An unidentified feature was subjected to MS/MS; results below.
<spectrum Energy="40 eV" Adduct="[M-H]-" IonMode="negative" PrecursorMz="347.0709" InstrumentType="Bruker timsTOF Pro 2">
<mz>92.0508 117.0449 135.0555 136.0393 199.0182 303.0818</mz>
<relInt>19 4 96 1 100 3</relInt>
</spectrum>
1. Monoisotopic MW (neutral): 348.0780
2. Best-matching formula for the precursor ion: C16H15N2O5S-
3. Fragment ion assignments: 199.0182 C7H7N2O3S-, 92.0508 C6H6N-
4. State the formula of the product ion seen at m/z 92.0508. C6H6N-
5. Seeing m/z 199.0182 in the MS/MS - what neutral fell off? C9H8O2
6. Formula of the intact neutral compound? C16H16N2O5S
7. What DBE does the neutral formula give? 10
8. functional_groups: carboxylic acid; amide; sulfonamide; benzene ring
9. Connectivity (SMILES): NC(=O)c1ccc(S(=O)(=O)NCc2ccccc2CC(=O)O)cc1
10. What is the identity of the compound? 2-{2-[(4-carbamoylbenzenesulfonamido)methyl]phenyl}acetic acid
